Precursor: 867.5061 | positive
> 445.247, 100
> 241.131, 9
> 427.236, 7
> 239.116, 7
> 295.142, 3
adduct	[2M+Na]+
formula	C26H34N2O3
fragments	445.247 C26H34N2NaO3+, 427.236 C26H32N2NaO2+, 295.142 C16H20N2NaO2+, 241.131 C13H18N2NaO+, 239.116 C13H16N2NaO+
rdbe	11
smiles	Cc1cc(OC(C)C(=O)N2CCC(C(=O)NCc3ccccc3)CC2)ccc1C(C)C
instrument	Bruker timsTOF Pro 2
collision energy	60 eV
ccs	290.7
